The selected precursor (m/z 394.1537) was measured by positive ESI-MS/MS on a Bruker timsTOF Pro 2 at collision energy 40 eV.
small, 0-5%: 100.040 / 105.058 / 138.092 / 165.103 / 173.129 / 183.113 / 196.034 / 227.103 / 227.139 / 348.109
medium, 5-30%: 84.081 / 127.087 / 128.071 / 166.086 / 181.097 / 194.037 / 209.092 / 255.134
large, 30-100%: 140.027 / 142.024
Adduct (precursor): [M+H]+. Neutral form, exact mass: 393.1455. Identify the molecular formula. C19H24ClN3O4. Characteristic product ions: 84.081 = tetrahydropyridinium (piperidine type). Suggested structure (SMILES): CCOC(=O)NC1CCCN(C(=O)C2CC(=O)N(c3ccc(Cl)cc3)C2)C1.
